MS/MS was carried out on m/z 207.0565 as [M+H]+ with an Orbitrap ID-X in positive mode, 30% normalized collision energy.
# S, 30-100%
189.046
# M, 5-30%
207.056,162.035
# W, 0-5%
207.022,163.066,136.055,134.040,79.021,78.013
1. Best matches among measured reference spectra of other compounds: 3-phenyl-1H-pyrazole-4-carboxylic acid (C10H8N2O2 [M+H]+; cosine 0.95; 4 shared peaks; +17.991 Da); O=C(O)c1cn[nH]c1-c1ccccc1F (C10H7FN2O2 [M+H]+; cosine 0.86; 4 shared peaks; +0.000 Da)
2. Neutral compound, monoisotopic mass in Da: 206.0492
3. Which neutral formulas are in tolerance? C10H7FN2O2 (+0.3 ppm), C11H11O2P (-2.1 ppm), C12H11ClO (-3.0 ppm); 6 CHNOPSFCl formulas within 5 ppm
4. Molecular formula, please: C10H7FN2O2
5. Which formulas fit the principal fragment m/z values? 189.046 C10H6FN2O+; 163.066 C9H8FN2+
6. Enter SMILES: O=C(O)c1cn[nH]c1-c1ccc(F)cc1
